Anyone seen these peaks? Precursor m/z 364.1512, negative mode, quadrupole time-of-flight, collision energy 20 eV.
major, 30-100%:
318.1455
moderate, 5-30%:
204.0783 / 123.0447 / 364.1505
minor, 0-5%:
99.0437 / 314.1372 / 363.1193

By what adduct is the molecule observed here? [M+HCOO]-. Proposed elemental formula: C16H21N3O4. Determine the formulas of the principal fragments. 318.1455 C16H20N3O4-, 204.0783 C10H10N3O2-, 123.0447 C7H7O2-, 99.0437 C5H7O2-. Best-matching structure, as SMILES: OCc1cccc(OCc2cn(CC3(O)CCCOC3)nn2)c1.
